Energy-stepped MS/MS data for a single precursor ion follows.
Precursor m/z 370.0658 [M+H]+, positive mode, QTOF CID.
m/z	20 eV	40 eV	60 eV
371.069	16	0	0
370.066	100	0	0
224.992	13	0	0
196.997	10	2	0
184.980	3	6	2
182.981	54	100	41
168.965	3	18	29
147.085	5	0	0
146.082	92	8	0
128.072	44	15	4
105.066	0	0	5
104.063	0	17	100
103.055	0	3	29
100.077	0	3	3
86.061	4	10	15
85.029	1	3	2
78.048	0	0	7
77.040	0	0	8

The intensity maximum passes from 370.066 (C16H21BrNO4+) at low energy to 104.063 (C8H8+) at high energy.
{"fragments": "224.992 C10H10BrO+, 182.981 C8H8Br+, 168.965 C7H6Br+, 146.082 C6H12NO3+, 128.072 C6H10NO2+, 104.063 C8H8+, 103.055 C8H7+, 86.061 C4H8NO+", "formula": "C16H20BrNO4", "smiles": "O=C(CC(C)c1ccccc1Br)N1CCOC(CC(=O)O)C1"}
